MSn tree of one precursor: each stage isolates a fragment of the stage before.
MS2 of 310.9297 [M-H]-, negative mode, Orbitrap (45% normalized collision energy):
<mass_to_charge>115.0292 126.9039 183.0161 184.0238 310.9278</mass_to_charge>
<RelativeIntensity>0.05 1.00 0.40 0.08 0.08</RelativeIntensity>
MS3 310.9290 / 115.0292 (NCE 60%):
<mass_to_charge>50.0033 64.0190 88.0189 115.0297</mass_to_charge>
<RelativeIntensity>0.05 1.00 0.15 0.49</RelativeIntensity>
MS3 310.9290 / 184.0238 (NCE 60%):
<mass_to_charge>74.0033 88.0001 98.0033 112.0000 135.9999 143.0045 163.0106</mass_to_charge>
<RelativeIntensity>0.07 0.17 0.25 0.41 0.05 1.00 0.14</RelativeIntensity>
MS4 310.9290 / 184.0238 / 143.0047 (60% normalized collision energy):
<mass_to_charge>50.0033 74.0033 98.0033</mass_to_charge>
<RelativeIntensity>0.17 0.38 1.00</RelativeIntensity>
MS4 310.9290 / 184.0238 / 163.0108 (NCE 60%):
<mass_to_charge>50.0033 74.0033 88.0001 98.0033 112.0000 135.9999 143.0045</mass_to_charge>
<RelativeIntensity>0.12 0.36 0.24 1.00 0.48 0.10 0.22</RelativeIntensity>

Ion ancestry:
C8H3F3IN2-, minus CF3I gives C7H3N2-
Q: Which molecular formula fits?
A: C8H4F3IN2
Q: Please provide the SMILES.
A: C(F)(F)(F)c1ccc2c(I)[nH]nc2c1
